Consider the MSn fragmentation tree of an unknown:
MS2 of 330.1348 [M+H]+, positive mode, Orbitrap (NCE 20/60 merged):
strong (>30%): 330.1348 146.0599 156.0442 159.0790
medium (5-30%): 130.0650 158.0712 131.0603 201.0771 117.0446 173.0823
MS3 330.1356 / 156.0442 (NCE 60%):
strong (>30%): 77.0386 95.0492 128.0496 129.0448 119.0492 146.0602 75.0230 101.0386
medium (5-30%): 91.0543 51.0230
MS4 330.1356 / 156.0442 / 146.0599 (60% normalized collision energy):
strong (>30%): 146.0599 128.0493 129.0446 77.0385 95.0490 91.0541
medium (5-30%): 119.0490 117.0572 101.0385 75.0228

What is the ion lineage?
C19H16N5O+, minus C9H10N4 gives C10H6NO+
Which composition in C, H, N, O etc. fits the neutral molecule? C19H15N5O. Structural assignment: O=C(NCc1ccnc(-n2ccnc2)c1)c1cncc2ccccc12.
